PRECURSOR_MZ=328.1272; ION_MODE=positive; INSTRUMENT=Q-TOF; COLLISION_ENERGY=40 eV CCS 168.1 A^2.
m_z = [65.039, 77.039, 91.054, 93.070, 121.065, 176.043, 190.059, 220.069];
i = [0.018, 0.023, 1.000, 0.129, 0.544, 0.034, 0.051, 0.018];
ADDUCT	[M+H]+
FORMULA	C15H16F3N3O2
GROUPS	alcohol; methoxy; aniline nitrogen; benzene ring; pyrimidine; trifluoromethyl
SMILES	COc1ccccc1CN(CCO)c1nccc(C(F)(F)F)n1
NAME	2-{[(2-methoxyphenyl)methyl][4-(trifluoromethyl)pyrimidin-2-yl]amino}ethan-1-ol
